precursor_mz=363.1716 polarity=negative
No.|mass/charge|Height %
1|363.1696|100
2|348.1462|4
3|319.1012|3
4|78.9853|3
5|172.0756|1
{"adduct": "[M-H]-", "formula": "C22H24N2O3", "fragments": "348.1462 C21H20N2O3-", "groups": "amide; methoxy; benzene ring; indole", "smiles": "CCOc1ccccc1CCNC(=O)C=Cc1c[nH]c2c(OC)cccc12", "instrument": "Orbitrap ID-X", "collision_energy": "NCE 20%"}
